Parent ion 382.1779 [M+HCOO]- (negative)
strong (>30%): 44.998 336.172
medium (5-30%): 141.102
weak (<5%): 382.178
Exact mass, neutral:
337.1802
Candidate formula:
C17H24FN3O3
Main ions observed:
336.172 C17H23FN3O3-
Structural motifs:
amide; urea; benzene ring; piperidine; aryl fluoride
Q: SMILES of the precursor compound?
CCOc1ccc(CNC(=O)N2CCCC(C(=O)NC)C2)cc1F
MS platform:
Orbitrap ID-X
Energy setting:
15% (normalized)
